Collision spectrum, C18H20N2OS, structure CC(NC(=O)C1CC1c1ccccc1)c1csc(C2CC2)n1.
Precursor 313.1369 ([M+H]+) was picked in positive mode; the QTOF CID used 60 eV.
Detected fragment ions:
{"peakList": [[84.0031,25],[85.0108,100],[91.0542,37],[115.0546,49],[117.0699,31],[124.0220,13],[127.0546,100],[152.0536,62]]}
